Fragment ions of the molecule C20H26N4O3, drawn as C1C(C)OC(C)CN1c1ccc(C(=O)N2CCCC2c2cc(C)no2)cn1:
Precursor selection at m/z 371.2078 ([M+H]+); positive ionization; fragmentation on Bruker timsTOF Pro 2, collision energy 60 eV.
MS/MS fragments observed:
| m/z | rel. int. | ion |
|---|---|---|
| 77.0396 | 124 |  |
| 78.0347 | 322 | C5H4N+ |
| 79.0553 | 141 | C6H7+ |
| 106.0657 | 447 | C7H8N+ |
| 118.0532 | 498 | C7H6N2+ |
| 119.0609 | 228 | C7H7N2+ |
| 121.0404 | 134 | C6H5N2O+ |
| 131.0609 | 145 | C8H7N2+ |
| 132.0695 | 216 | C8H8N2+ |
| 133.0404 | 89 | C7H5N2O+ |
| 133.0765 | 736 | C8H9N2+ |
| 134.0599 | 315 | C8H8NO+ |
| 134.0838 | 408 | C8H10N2+ |
| 145.0765 | 89 | C9H9N2+ |
| 147.0916 | 121 | C9H11N2+ |
| 159.0924 | 151 | C10H11N2+ |
| 161.0714 | 999 | C9H9N2O+ |
| 174.1148 | 203 |  |
| 192.1263 | 206 | C11H16N2O+ |
| 219.1136 | 667 | C12H15N2O2+ |
Ion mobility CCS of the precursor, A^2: 192.6
